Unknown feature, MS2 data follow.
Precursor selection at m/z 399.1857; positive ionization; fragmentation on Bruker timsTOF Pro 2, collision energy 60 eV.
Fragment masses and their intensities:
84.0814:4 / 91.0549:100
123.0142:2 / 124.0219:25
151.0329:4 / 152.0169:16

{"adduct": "[M+H]+", "neutral_mass": "398.1776", "precursor_ion": "C21H27N4O2S+", "diagnostic_ions": "91.0549 = benzyl/tropylium", "formula": "C21H26N4O2S", "name": "rac-4-[(3R,4R)-1-benzyl-4-(1,3-thiazol-2-yl)pyrrolidine-3-carbonyl]-3-methyl-1,4-diazepan-2-one", "smiles": "CC1C(=O)NCCCN1C(=O)C1CN(Cc2ccccc2)CC1c1nccs1"}
